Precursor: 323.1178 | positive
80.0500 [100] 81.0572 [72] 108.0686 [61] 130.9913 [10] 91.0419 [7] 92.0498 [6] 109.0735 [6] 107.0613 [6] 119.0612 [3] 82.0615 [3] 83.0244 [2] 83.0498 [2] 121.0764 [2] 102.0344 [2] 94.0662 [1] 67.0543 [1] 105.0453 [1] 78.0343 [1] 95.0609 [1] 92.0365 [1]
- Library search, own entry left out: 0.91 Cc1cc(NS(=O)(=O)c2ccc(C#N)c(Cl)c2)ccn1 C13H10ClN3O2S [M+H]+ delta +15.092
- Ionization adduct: [M+H]+
- Anyone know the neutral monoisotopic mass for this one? 322.1100
- What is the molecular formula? C14H18N4O3S
- Molecular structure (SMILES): Cc1cccc(NS(=O)(=O)c2cnn(C3CCOCC3)c2)n1
- Instrument: Bruker timsTOF Pro 2
- Which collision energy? 60 eV
- Collision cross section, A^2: 179.3
